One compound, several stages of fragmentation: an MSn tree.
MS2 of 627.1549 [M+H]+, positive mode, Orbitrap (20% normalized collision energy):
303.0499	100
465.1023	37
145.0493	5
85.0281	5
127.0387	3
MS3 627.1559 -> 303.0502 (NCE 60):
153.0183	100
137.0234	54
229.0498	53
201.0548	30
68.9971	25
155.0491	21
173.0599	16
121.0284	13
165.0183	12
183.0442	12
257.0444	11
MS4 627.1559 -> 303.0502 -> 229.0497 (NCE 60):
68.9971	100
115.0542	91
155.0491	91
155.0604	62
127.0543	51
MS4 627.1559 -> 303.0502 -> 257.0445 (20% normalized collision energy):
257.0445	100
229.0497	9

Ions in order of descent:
C27H31O17+ -(C12H20O10)-> C15H11O7+ -(CH2O2)-> C14H9O5+
Elemental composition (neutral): C27H30O17. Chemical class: Phenylpropanoids and polyketides > Flavonoids > Flavonoid glycosides. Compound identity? Quercetin 3,4'-diglucoside. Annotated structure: O=c1c(OC2OC(CO)C(O)C(O)C2O)c(-c2ccc(OC3OC(CO)C(O)C(O)C3O)c(O)c2)oc2cc(O)cc(O)c12.
